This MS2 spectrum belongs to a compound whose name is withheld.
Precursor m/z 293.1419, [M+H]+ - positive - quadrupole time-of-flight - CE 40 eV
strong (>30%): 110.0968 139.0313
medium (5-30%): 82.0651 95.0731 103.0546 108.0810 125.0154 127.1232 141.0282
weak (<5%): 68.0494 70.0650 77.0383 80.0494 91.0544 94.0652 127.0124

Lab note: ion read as [M+H]+, so M = 293.1419 - 1.0073 = 292.1346 Da.
My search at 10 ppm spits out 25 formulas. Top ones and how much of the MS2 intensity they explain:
C16H21ClN2O +1.3 ppm, 90%
C15H21N2O2P +1.9 ppm, 90%
C12H22FN2O3P -2.0 ppm, 83%
C9H18ClFN8 +6.6 ppm, 84%
Fragment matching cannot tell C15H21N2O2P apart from C16H21ClN2O; the correct formula is C16H21ClN2O (+1.3 ppm, RDBE 7).
Explained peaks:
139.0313 C8H8Cl+, loss of C8H14N2O
127.1232 C7H15N2+, loss of C9H7ClO
125.0154 C7H6Cl+, loss of C9H16N2O; chlorobenzyl
110.0968 C7H12N+, loss of C9H10ClNO
103.0546 C8H7+, loss of C8H15ClN2O
95.0731 C6H9N+, loss of C10H13ClNO
82.0651 C5H8N+, loss of C11H14ClNO
Fragment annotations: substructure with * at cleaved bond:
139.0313 *CCc1ccccc1Cl
127.1232 *NC1CCN(C2CC2)C1
125.0154 *Cc1ccccc1Cl
110.0968 *C1CCN(C2CC2)C1
We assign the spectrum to 3-(2-chlorophenyl)-N-(1-cyclopropylpyrrolidin-3-yl)propanamide, formula C16H21ClN2O, SMILES O=C(CCc1ccccc1Cl)NC1CCN(C2CC2)C1.
